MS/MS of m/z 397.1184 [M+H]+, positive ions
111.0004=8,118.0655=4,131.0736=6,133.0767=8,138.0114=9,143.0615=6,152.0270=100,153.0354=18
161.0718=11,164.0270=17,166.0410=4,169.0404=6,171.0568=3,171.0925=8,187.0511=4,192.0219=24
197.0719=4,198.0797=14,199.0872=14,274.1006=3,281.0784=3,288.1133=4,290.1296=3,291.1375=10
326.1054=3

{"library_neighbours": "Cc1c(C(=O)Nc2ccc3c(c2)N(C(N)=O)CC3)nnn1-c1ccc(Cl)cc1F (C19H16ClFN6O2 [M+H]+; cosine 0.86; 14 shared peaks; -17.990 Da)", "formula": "C19H17ClN6O2", "rdbe": "14", "smiles": "Cc1c(C(=O)Nc2ccc3c(c2)N(C(N)=O)CC3)nnn1-c1ccccc1Cl", "instrument": "Bruker timsTOF Pro 2", "collision_energy": "40 eV", "ccs": "187.9"}
